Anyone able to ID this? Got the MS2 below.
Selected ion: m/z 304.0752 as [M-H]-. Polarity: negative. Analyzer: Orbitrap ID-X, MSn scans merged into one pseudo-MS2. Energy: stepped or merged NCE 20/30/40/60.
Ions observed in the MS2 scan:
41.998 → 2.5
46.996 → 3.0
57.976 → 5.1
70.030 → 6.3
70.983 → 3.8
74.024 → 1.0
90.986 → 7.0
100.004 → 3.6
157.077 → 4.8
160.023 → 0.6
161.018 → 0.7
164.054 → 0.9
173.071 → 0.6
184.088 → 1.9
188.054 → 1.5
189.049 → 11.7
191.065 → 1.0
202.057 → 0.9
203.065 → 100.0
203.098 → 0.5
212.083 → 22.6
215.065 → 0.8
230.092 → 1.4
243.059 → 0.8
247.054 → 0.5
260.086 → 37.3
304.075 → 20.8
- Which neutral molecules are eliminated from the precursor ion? CO2 (carbon dioxide) to 260.086
- Molecular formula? C14H15N3O3S
- Molecular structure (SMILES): Nc1c(C(=O)NCC(=O)O)sc2nc3c(cc12)CCCC3
